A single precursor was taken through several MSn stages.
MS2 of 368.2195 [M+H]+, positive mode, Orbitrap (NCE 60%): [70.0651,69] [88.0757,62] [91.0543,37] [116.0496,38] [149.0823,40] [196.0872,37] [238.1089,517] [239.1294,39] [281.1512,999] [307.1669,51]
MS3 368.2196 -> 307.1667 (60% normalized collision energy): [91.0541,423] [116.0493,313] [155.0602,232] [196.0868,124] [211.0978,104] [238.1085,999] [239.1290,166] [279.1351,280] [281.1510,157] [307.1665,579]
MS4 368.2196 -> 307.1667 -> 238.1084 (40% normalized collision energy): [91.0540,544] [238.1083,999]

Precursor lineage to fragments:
C19H26N7O+ -(C2H7NO)-> C17H19N6+ -(C4H7N)-> C13H12N5+
State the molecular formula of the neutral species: C19H25N7O. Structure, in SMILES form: n1c(N2CCN(CCO)CC2)nc2c(cnn2C)c1Nc1ccccc1C.
